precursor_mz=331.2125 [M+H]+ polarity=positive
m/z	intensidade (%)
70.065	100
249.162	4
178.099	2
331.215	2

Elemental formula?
C18H26N4O2
Characteristic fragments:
70.065 = pyrrolinium (proline/pyrrolidine immonium)
Anyone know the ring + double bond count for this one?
8
Deduced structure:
Cn1cc(C2CCCN2C(=O)NC2C3CCOC3C23CCC3)cn1
Instrument:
Orbitrap ID-X
Energy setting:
NCE 20%
